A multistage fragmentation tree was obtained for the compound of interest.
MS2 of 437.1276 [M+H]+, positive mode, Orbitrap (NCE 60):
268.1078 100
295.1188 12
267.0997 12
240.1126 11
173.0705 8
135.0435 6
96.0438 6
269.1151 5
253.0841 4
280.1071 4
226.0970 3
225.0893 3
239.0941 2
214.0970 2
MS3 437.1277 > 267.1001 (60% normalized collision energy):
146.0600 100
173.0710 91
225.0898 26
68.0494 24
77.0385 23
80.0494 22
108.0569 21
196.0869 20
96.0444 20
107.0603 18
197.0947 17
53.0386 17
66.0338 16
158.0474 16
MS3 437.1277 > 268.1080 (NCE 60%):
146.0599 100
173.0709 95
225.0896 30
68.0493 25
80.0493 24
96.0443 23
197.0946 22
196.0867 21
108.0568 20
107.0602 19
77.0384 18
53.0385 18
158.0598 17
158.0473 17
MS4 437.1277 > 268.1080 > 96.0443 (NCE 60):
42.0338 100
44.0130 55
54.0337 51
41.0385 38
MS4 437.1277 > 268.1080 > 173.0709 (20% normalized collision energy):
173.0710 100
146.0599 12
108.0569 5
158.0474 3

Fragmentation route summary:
C22H21N4O4S+ -(C7H8NO2S)-> C15H13N3O2+
C22H21N4O4S+ -(C7H7NO2S)-> C15H14N3O2+
{"formula": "C22H20N4O4S", "smiles": "COc1ccc(-c2cc3nc4c(c(=O)n3[nH]2)CN(S(=O)(=O)c2ccccc2)CC4)cc1", "name": "2-(4-methoxyphenyl)-7-(phenylsulfonyl)-5,6,7,8-tetrahydropyrazolo[1,5-a]pyrido[4,3-d]pyrimidin-9(1H)-one"}
